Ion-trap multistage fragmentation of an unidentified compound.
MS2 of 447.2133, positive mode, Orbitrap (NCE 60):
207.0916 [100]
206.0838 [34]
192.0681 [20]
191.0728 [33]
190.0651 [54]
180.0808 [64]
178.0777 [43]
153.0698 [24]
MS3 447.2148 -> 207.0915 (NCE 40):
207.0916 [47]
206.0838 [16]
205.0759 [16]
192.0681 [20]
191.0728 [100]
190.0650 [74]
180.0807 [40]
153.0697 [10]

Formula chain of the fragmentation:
C24H27N6O3+ -(C10H16N4O3)-> C14H11N2+
{"adduct": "[M+H]+", "formula": "C24H26N6O3", "class": "Benzene and substituted derivatives / Biphenyls and derivatives", "smiles": "c1(CCC)nc(C(C)(C)O)c(C(=O)O)n1Cc1ccc(-c2ccccc2-c2nn[nH]n2)cc1", "name": "Olmesartan"}
